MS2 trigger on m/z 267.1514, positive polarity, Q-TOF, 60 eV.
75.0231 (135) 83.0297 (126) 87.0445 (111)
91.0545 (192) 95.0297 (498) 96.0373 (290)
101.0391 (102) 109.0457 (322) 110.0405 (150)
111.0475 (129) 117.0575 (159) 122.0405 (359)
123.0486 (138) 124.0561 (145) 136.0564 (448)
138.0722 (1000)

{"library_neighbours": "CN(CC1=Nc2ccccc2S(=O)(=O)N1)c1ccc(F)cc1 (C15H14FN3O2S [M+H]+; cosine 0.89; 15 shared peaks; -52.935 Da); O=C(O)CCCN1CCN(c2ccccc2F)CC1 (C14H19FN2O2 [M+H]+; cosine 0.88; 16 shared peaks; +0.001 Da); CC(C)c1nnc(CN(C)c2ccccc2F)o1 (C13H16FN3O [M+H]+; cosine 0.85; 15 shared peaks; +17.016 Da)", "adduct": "[M+H]+", "candidate_formulas": "C15H23O2P (+2.1 ppm), C14H19FN2O2 (+4.0 ppm), C14H22N2OS (-4.4 ppm), C9H17F3N6 (-9.6 ppm); 13 CHNOPSFCl formulas within 10 ppm", "formula": "C14H19FN2O2", "precursor_ion": "C14H20FN2O2+", "fragments": "138.0722 C8H9FN+; 136.0564 C8H7FN+; 95.0297 C6H4F+", "diagnostic_ions": "109.0457 = fluorobenzyl", "smiles": "O=C(O)CCCN1CCN(c2ccc(F)cc2)CC1"}
